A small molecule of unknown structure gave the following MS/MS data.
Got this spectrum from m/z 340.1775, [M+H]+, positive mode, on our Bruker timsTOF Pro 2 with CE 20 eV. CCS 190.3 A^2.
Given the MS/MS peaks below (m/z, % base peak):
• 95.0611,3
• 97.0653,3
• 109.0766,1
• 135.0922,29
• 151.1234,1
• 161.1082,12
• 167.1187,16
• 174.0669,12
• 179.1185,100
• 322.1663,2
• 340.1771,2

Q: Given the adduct [M+H]+, what is the neutral mass? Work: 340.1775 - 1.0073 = 339.1702 Da.
Of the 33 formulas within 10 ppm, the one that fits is C18H21N5O2 (+2.1 ppm, RDBE 11).
Fragment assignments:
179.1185 C10H15N2O+, loss of C8H7N3O
174.0669 C9H8N3O+, loss of C9H14N2O
167.1187 C9H15N2O+, loss of C9H7N3O
161.1082 C10H13N2+, loss of C8H9N3O2
135.0922 C8H11N2+, loss of C10H11N3O2
97.0653 C6H9O+, loss of C12H13N5O
Confirmed: n1cc(C2OCCCC2CNC(=O)c2ccc(C#N)c(C)n2)cn1C (C18H21N5O2).
